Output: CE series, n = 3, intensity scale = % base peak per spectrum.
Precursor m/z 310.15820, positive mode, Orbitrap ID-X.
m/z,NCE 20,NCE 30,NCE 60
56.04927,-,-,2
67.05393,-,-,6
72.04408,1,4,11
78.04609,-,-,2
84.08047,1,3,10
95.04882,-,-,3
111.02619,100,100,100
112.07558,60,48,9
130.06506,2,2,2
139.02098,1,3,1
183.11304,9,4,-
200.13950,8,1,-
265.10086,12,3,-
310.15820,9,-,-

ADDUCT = [M+H]+
FRAGMENTS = 265.10086 C13H17N2O2S+, 112.07558 C6H10NO+, 111.02619 C6H7S+, 72.04408 C3H6NO+
FORMULA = C15H23N3O2S
SMILES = Cc1ccc(CNC(=O)C2CCN(C(=O)N(C)C)CC2)s1
